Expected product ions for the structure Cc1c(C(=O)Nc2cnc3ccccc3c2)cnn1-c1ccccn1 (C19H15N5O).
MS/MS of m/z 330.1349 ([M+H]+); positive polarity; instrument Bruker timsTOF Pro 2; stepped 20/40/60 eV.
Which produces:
78.034 31
116.050 4
145.040 12
145.077 11
146.057 6
171.056 38
186.067 69
330.135 100
CCS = 184.3
